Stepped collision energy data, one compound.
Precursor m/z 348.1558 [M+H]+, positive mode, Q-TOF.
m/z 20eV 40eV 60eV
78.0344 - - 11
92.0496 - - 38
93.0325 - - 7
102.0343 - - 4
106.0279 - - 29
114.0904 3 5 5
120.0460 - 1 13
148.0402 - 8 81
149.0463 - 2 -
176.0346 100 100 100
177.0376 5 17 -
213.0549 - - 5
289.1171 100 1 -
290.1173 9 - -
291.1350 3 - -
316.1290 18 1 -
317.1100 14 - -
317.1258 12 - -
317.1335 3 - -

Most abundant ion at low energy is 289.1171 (C15H17N2O4+); at high energy it is 176.0346 (C9H6NO3+).
1. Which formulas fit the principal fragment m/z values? 317.1258 C17H19NO5+; 316.1290 C16H18N3O4+; 289.1171 C15H17N2O4+; 176.0346 C9H6NO3+; 148.0402 C8H6NO2+; 120.0460 C7H6NO+; 92.0496 C6H6N+; 78.0344 C5H4N+
2. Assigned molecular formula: C17H21N3O5
3. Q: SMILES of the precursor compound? CNC(=O)C1(COC)CCCN1C(=O)c1ccc2c(c1)OCC(=O)N2
